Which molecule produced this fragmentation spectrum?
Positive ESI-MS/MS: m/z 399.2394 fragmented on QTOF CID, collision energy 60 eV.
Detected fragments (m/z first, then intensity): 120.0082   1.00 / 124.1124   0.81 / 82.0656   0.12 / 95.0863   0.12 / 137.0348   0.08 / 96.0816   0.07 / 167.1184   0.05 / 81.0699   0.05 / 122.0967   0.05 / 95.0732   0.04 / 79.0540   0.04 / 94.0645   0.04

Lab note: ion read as [M+H]+, so M = 399.2394 - 1.0073 = 398.2321 Da.
We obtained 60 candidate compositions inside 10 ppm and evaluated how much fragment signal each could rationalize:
C22H30N4O3 +0.8 ppm, 100%
C15H30N10OS -0.9 ppm, 100%
C19H31FN4O4 -2.0 ppm, 100%
C17H31ClN8O +3.0 ppm, 100%
Tied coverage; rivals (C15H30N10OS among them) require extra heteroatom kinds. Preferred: C22H30N4O3, +0.8 ppm, RDBE 10.
Fragments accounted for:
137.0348 C6H5N2O2+, loss of C16H26N2O
124.1124 C8H14N+, loss of C14H17N3O3
120.0082 C6H2NO2+, loss of C16H29N3O
95.0863 C7H11+, loss of C15H20N4O3
82.0656 C5H8N+, loss of C17H23N3O3
Annotated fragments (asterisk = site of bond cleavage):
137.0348 *C(=O)c1cc(C(N)=O)c[nH]1
124.1124 *N1CCC(C2(*)CC2)CC1
120.0082 *C(=O)c1c[nH]c(C(*)=O)c1
95.0863 *CC1CC1C1CC1
It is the C22H30N4O3 compound drawn as NC(=O)c1c[nH]c(C(=O)N2CCC(C3(NC(=O)CC4CC4C4CC4)CC3)CC2)c1.
